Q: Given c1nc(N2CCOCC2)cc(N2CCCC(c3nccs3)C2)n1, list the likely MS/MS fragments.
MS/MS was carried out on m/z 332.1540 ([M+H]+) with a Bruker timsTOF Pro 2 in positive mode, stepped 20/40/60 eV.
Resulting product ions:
m/z;Relative;Annotation
332.1550;100;C16H22N5OS+
152.0535;42;C8H10NS+
247.1562;21;C13H19N4O+
137.0299;15;C7H7NS+
181.1090;9;C8H13N4O+
136.0221;8;C7H6NS+
193.1093;5;C9H13N4O+
123.0143;3;C6H5NS+
98.0064;2;C4H4NS+
124.0218;2;C6H6NS+
Collision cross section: 177.1
